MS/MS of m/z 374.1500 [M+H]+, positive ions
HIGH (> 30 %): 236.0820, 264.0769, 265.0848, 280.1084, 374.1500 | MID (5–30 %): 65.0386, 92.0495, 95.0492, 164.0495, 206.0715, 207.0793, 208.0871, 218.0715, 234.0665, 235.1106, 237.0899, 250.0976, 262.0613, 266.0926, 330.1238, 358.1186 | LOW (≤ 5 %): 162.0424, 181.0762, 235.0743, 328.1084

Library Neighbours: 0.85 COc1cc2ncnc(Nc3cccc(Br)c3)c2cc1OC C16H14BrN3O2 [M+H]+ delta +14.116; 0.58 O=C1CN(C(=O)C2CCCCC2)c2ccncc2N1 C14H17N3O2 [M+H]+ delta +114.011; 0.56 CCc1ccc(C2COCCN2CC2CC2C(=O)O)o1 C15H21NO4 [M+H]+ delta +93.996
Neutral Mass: 373.1426
Formula: C22H19N3O3
Class: Benzenoids > Benzene and substituted derivatives > Diphenylethers
Groups: methoxy, aniline nitrogen, benzene ring, pyrimidine
Smiles: COc1cc2ncnc(Nc3ccc(Oc4ccccc4)cc3)c2cc1OC
Instrument: Orbitrap ID-X, MSn scans merged into one pseudo-MS2
Collision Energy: merged NCE 20/40/60
